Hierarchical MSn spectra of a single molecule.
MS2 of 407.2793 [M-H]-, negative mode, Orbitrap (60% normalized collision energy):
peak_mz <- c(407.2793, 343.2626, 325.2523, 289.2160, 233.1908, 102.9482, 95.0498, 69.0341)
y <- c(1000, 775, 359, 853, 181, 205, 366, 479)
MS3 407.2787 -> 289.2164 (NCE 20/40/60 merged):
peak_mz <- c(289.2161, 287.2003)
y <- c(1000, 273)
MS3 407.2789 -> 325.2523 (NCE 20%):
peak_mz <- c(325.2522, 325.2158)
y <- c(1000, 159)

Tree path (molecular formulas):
C24H39O5- -(C5H10O3)-> C19H29O2-
C24H39O5- -(CH6O4)-> C23H33O-
1. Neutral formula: C24H40O5
2. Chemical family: Bile acids, alcohols and derivatives
3. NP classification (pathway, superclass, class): Terpenoids > Steroids
4. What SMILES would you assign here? OC1CCC2(C)C(C1)CC(O)C1C2CC(O)C2(C)C(C(C)CCC(=O)O)CCC12
